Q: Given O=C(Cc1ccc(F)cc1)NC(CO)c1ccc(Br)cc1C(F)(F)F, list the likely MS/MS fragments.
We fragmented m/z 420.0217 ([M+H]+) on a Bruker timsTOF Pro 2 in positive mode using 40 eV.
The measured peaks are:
ProductMz	167.055	109.045	245.973	265.979	225.967	148.056	235.078	313.998	166.046
Rel. Int.	100.0	85.3	37.7	34.7	27.3	12.8	3.8	2.5	2.3
CCS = 183.9
